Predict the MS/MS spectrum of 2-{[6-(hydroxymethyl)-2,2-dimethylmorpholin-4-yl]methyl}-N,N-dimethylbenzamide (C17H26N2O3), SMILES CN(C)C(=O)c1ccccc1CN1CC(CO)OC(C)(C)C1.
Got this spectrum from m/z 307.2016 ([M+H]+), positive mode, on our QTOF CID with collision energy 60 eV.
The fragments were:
84.0816 5 C5H10N+
91.0550 100 C7H7+
116.0504 5 C8H6N+
119.0501 54 C8H7O+
132.0453 4 C8H6NO+
134.0612 6 C8H8NO+
146.0612 10 C9H8NO+
162.0925 13 C10H12NO+
